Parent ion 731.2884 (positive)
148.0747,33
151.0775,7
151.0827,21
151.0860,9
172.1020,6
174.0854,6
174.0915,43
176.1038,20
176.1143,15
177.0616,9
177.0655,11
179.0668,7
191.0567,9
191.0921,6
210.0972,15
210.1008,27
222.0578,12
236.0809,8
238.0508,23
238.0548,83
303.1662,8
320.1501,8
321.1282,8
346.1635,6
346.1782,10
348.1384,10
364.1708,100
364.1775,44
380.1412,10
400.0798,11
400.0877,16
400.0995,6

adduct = [2M+H]+
formula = C17H23N3O4S
fragments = 222.0578 C11H12NO2S+; 174.0915 C11H12NO+; 148.0747 C9H10NO+
groups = amide; lactam; sulfonamide; benzene ring
smiles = CC(=O)N1CCCc2cc(S(=O)(=O)NC3CCCCNC3=O)ccc21
instrument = Bruker timsTOF Pro 2
collision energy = 60 eV
ccs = 261.4
